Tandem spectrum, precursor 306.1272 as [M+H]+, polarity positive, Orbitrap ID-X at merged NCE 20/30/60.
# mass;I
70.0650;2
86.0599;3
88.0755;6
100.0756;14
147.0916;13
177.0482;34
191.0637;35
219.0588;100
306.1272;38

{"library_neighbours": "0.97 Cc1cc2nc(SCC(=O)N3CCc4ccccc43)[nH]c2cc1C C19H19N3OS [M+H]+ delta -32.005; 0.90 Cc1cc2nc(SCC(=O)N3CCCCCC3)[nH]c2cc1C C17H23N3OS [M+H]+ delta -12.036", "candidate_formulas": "C15H19N3O2S (+0.4 ppm), C11H22ClF2NO4 (-2.0 ppm), C13H21FNO4P (+2.3 ppm), C10H14F3N7O (-4.2 ppm), C12H17F6NO (-4.9 ppm); 20 CHNOPSFCl formulas within 5 ppm", "formula": "C15H19N3O2S", "fragments": "219.0588 C11H11N2OS+; 191.0637 C10H11N2S+; 177.0482 C9H9N2S+; 147.0916 C9H11N2+; 100.0756 C5H10NO+", "groups": "amide; thioether; benzene ring; morpholine; imidazole", "smiles": "Cc1ccc2[nH]c(SCC(=O)N3CCOCC3)nc2c1C"}
